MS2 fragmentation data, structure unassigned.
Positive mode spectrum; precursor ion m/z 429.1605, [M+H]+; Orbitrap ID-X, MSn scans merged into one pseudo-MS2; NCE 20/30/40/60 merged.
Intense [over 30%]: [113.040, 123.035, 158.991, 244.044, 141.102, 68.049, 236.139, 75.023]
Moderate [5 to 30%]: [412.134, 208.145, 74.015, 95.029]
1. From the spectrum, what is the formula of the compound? C18H25FN4O5S
2. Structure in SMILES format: NC(=O)N1CCCC(CNC(=O)C2CC(O)CN2S(=O)(=O)c2ccc(F)cc2)C1
